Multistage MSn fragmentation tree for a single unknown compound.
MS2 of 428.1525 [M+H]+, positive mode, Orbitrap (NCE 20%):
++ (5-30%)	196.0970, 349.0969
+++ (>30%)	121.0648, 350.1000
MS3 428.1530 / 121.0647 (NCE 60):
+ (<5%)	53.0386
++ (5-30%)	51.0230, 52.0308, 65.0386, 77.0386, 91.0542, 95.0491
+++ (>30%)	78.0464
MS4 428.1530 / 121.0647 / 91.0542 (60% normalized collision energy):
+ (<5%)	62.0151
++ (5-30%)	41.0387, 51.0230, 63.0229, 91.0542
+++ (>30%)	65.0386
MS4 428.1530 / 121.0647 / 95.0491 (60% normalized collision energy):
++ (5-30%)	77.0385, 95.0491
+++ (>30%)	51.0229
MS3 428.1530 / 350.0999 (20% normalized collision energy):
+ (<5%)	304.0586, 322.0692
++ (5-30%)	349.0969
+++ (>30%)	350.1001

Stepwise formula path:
C23H26NO5S+, minus C15H17NO4S gives C8H9O+, minus CH2O gives C7H7+
C23H26NO5S+, minus C15H17NO4S gives C8H9O+, minus C2H2 gives C6H7O+
Question: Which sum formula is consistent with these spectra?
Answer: C23H25NO5S
Question: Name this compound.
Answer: VII-31
Question: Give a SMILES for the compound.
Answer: COc1ccc(CN(C(=O)Cc2cccs2)c2cc(OC)c(OC)c(OC)c2)cc1
